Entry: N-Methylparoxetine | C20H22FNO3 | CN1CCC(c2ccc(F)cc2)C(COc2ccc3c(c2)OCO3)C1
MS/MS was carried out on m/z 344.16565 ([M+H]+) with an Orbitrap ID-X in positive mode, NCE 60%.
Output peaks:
41.03838	3 C3H5+
42.03361	3 C2H4N+
44.04923	9 C2H6N+
58.06475	10 C3H8N+
70.06465	9 C4H8N+
82.06461	3 C5H8N+
84.08027	100 C5H10N+
96.08030	2 C6H10N+
109.04426	7 C7H6F+
135.05991	4 C9H8F+
151.03836	8 C8H7O3+
206.13348	8 C13H17FN+
